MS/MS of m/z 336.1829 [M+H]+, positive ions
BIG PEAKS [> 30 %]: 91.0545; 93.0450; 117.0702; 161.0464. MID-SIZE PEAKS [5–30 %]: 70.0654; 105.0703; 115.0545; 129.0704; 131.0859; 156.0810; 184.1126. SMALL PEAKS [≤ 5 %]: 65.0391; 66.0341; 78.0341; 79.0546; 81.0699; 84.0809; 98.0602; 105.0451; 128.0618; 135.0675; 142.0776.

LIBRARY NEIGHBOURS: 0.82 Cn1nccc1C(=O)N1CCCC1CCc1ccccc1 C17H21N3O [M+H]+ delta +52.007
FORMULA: C19H21N5O
FRAGMENTS: 161.0464 C7H5N4O+; 117.0702 C9H9+; 115.0545 C9H7+; 93.0450 C5H5N2+; 91.0545 C7H7+
SMILES: O=C(Nc1nnc2ccccn12)N1CCCC1CCc1ccccc1
NAME: 2-(2-phenylethyl)-N-{[1,2,4]triazolo[4,3-a]pyridin-3-yl}pyrrolidine-1-carboxamide
INSTRUMENT: Bruker timsTOF Pro 2
COLLISION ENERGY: 60 eV
CCS: 180.6
